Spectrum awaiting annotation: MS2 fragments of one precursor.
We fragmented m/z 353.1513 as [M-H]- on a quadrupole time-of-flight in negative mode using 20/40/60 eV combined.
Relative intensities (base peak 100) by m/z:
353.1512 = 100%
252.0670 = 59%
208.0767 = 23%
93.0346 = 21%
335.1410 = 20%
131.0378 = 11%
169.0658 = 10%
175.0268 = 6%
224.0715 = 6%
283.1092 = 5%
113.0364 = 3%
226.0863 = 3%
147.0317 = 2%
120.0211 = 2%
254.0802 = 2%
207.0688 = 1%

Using [M-H]-, the arithmetic 353.1513 + 1.0073 gives 354.1586 Da for M.
Against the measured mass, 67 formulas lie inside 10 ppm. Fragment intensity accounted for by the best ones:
C11H24FN6O4P +1.4 ppm, 94%
C20H22N2O4 +1.7 ppm, 99%
C10H20F2N8O4 +2.9 ppm, 92%
C15H23ClN6O2 +4.2 ppm, 86%
C13H19FN8O3 +6.1 ppm, 99%
Parsimony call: C20H22N2O4 (+1.7 ppm, RDBE 11) beats C13H19FN8O3, which covers the fragments equally but needs more heteroatom kinds.
Going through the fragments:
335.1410 C20H19N2O3-, loss of water (H2O)
252.0670 C15H10NO3-, loss of C5H11NO
208.0767 C14H10NO-, loss of C6H11NO3
175.0268 C9H5NO3-, loss of C11H16NO
169.0658 C12H9O-, loss of C8H12N2O3
131.0378 C8H5NO-, loss of C12H16NO3
93.0346 C6H5O-, loss of C14H16N2O3
We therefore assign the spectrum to O=C(NCC(=O)N1CCCC(O)C1)c1ccc(Oc2ccccc2)cc1, a compound of formula C20H22N2O4.
